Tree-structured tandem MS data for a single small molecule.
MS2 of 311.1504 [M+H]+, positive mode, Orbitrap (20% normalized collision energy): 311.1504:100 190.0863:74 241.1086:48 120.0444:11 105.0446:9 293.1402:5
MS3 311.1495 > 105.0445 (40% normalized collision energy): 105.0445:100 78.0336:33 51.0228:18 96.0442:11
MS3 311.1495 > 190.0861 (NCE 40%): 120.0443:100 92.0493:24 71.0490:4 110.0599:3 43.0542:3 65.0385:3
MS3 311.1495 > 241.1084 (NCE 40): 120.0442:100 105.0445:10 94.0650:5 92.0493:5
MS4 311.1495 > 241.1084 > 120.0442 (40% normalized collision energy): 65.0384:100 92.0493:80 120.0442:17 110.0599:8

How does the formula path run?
C17H19N4O2+ -(C11H14N2O2)-> C6H5N2+
C17H19N4O2+ -(C6H7N3)-> C11H12NO2+
C17H19N4O2+ -(C4H6O)-> C13H13N4O+ -(C6H7N3)-> C7H6NO+
Molecular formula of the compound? C17H18N4O2
Structure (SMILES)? CCCC(=O)Nc1ccc(C(=O)NN=Cc2cccnc2)cc1
